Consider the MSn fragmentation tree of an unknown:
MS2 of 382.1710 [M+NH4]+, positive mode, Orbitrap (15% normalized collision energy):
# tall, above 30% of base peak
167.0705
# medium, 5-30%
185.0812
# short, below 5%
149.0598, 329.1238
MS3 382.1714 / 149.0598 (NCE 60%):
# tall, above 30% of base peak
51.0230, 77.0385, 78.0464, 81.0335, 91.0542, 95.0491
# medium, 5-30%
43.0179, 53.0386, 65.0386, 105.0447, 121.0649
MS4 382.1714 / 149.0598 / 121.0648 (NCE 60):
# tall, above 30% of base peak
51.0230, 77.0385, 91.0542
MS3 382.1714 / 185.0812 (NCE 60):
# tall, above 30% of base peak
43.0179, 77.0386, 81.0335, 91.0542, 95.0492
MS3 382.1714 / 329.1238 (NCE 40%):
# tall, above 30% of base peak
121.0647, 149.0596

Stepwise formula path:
C15H28NO10+, minus C6H19NO8 gives C9H9O2+, minus CO gives C8H9O+
C15H28NO10+, minus C6H15NO6 gives C9H13O4+
C15H28NO10+, minus H7NO2 gives C15H21O8+
Question: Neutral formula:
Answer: C15H24O10
Question: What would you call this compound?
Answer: Harpagide
Question: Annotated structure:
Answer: CC1(O)CC(O)C2(O)C=COC(OC3OC(CO)C(O)C(O)C3O)C12
